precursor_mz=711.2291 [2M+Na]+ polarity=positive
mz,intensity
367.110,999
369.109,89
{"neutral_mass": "344.1195", "formula": "C18H20N2O3S", "instrument": "Bruker timsTOF Pro 2", "collision_energy": "40 eV", "ccs": "257.4"}
